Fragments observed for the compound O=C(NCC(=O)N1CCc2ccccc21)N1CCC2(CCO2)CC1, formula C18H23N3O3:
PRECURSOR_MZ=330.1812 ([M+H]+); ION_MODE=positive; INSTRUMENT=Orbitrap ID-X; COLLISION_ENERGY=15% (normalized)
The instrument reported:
128.1069;4
154.0862;5
181.0973;7
183.1129;6
203.0816;5
211.1078;100
